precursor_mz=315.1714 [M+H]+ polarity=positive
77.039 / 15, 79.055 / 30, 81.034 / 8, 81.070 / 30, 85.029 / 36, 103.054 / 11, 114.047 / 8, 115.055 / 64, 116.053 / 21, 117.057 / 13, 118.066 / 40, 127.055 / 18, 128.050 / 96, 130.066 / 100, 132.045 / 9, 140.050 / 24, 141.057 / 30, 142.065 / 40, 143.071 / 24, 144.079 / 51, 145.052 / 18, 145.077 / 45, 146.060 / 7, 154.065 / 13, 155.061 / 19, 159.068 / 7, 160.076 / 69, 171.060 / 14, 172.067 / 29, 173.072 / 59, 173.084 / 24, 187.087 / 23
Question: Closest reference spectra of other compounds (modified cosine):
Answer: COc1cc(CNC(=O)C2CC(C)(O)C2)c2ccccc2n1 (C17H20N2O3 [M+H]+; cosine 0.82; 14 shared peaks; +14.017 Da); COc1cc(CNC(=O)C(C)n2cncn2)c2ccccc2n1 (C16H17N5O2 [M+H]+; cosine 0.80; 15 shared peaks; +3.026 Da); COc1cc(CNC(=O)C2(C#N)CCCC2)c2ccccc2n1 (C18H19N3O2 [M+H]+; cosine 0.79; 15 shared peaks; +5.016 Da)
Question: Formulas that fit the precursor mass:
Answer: C18H22N2O3 (+3.4 ppm), C16H19FN6 (-4.5 ppm), C13H28F2N2S2 (-6.6 ppm); 36 CHNOPSFCl formulas within 10 ppm
Question: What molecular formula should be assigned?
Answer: C18H22N2O3
Question: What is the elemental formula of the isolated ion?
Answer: C18H23N2O3+
Question: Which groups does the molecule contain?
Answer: amide, methoxy, benzene ring, pyridine
Question: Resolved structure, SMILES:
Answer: COc1cc(CNC(=O)CCC2CCCO2)c2ccccc2n1
Question: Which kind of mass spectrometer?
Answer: Bruker timsTOF Pro 2
Question: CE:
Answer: 60 eV
Question: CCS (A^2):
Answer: 174.2
